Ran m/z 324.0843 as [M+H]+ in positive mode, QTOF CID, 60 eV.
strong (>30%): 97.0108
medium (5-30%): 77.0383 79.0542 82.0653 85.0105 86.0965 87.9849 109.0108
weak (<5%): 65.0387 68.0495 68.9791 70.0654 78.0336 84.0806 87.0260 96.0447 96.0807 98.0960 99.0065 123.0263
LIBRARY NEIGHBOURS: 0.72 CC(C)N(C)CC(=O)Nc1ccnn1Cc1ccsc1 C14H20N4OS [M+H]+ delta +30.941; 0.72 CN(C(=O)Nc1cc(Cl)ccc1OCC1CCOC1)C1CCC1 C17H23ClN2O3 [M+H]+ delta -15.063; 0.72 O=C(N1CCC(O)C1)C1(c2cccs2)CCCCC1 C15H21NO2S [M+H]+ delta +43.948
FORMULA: C14H17N3O2S2
SMILES: CCN(C(=O)CSc1nnc(Cc2cccs2)o1)C1CC1
